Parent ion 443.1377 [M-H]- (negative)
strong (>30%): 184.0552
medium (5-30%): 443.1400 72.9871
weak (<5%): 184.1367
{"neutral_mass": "444.1443", "candidate_formulas": "C22H25FN4OS2 (-0.9 ppm), C19H29ClF3O4P (+1.3 ppm), C19H23F3N4O3S (+1.5 ppm), C10H22F5N8O4P (+6.3 ppm); 256 CHNOPSFCl formulas within 10 ppm", "formula": "C19H23F3N4O3S", "groups": "alcohol; urea; benzene ring; trifluoromethyl", "smiles": "O=C(NCC(CO)Cc1ccccc1C(F)(F)F)Nc1nnc(C2CCOCC2)s1", "instrument": "Bruker timsTOF Pro 2", "collision_energy": "20/40/60 eV combined", "ccs": "211.0"}
